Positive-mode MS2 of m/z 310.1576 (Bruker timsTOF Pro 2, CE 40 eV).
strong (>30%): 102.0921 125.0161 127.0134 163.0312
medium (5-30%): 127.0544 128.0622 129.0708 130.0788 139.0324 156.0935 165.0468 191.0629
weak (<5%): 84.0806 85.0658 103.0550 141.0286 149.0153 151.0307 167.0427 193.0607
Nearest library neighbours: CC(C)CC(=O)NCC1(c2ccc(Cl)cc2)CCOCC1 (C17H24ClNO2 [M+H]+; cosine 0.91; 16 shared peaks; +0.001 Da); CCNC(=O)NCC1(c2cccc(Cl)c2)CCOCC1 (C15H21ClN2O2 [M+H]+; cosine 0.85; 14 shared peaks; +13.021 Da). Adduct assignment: [M+H]+. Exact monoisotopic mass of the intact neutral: 309.1496. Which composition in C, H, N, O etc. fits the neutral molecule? C17H24ClNO2. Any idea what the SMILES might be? CC(C)(C)C(=O)NCC1(c2ccc(Cl)cc2)CCOCC1. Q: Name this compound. N-{[4-(4-chlorophenyl)oxan-4-yl]methyl}-2,2-dimethylpropanamide.
